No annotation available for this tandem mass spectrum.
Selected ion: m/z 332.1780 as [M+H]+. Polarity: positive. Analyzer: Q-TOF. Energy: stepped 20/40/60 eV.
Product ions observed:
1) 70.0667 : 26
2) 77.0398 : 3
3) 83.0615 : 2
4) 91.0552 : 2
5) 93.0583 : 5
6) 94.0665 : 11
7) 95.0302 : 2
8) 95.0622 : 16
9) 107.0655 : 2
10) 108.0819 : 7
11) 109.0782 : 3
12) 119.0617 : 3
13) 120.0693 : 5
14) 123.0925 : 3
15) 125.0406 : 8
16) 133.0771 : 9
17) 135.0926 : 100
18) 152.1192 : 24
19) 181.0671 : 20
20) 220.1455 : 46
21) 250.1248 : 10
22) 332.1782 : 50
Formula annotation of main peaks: 250.1248 C14H17FNO2+; 181.0671 C10H10FO2+; 125.0406 C7H6FO+; 70.0667 C4H8N+. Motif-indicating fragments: 70.0667 = pyrrolinium (proline/pyrrolidine immonium). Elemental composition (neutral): C18H22FN3O2. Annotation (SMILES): Cn1cc(C2CCCN2C(=O)CCCOc2ccc(F)cc2)cn1.
